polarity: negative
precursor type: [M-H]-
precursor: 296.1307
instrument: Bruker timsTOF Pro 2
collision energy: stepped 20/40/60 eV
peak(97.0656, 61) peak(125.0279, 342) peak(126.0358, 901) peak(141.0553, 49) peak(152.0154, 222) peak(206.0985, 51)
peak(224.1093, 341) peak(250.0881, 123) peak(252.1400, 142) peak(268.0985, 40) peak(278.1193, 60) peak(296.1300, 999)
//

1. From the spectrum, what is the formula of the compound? C15H20FNO4
2. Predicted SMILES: CCOc1cc(F)ccc1NC(=O)CC(C)(C)CC(=O)O
